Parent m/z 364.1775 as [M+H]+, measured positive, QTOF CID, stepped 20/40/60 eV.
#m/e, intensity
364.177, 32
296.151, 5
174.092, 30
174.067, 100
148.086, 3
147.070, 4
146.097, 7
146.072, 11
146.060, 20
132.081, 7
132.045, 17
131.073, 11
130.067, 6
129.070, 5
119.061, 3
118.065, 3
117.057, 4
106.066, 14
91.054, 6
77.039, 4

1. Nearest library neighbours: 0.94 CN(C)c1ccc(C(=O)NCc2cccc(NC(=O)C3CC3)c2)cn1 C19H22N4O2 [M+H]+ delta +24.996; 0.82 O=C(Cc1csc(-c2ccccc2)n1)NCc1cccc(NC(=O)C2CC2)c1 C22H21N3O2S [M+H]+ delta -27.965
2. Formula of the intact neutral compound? C20H21N5O2
3. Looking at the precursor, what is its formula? C20H22N5O2+
4. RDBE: 13
5. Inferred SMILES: Cc1nn(C)c2ncc(C(=O)NCc3cccc(NC(=O)C4CC4)c3)cc12
6. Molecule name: N-[(3-cyclopropaneamidophenyl)methyl]-1,3-dimethyl-1H-pyrazolo[3,4-b]pyridine-5-carboxamide
